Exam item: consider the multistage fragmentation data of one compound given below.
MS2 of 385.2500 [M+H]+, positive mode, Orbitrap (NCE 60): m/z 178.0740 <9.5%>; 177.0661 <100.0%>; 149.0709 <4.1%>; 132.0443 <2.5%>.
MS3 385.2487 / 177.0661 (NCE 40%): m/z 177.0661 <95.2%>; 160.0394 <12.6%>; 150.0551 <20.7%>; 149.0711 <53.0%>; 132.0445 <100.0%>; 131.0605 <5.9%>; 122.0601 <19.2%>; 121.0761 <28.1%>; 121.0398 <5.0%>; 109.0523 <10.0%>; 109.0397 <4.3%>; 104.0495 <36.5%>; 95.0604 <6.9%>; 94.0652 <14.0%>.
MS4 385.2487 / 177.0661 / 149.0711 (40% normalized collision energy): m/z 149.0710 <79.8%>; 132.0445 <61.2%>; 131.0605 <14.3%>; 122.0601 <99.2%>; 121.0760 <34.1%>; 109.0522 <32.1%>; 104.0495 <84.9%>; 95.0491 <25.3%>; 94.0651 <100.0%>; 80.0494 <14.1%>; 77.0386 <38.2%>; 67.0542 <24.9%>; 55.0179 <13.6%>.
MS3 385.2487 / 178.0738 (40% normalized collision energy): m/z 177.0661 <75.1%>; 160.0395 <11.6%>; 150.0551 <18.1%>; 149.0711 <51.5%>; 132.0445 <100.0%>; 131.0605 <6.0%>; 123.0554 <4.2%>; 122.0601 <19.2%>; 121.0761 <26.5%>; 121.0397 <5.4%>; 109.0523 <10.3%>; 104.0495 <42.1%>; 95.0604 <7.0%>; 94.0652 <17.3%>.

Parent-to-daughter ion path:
C23H33N2O3+, minus C14H24O gives C9H9N2O2+, minus CO gives C8H9N2O+
C23H33N2O3+, minus C14H23O gives C9H10N2O2+
Question: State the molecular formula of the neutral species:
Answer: C23H32N2O3
Question: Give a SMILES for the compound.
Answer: CC1CCC2C(C)(C)C(O)CCC2(C)C12Cc1c(O)cc3c(c1O2)C(N)=NC3
